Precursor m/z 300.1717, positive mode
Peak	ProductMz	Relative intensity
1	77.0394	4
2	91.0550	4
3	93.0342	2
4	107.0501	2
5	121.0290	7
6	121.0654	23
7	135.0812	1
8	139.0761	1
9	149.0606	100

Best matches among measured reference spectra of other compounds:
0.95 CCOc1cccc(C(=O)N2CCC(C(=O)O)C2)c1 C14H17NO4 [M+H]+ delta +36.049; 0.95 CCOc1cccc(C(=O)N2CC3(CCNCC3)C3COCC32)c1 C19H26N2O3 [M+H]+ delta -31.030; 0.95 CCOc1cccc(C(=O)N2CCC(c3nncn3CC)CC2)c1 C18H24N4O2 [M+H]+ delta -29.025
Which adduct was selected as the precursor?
[M+H]+
Possible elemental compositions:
C17H21N3O2 (+3.5 ppm), C13H27ClFNO3 (-6.4 ppm), C14H22F5N (-9.4 ppm); 22 CHNOPSFCl formulas within 10 ppm
So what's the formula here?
C17H21N3O2
To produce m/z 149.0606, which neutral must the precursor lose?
C8H13N3
Putative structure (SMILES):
CCOc1cccc(C(=O)N2CCC(n3ccnc3)CC2)c1
Instrument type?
Bruker timsTOF Pro 2
Which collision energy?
40 eV
